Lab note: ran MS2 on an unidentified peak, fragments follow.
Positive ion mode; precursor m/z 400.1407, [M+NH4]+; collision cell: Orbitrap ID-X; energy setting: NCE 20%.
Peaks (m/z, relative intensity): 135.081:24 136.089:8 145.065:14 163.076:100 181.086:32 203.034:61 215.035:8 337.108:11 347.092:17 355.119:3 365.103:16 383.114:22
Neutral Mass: 382.1053
Precursor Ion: C21H22NO7+
Fragments: 383.114 C21H19O7+, 203.034 C11H7O4+, 181.086 C10H13O3+, 163.076 C10H11O2+, 135.081 C9H11O+
Neutral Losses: H3N (ammonia from the adduct) to 383.114
Formula: C21H18O7
Rdbe: 13
Class: Phenylpropanoids and polyketides > Coumarins and derivatives > Furanocoumarins
Groups: lactone; benzene ring; furan; epoxide
Smiles: c12ccoc1c(OCC1OC1(C)CC1C=C(C)C(=O)O1)c1oc(=O)ccc1c2
Name: 2',3'-Epoxyindicolactone
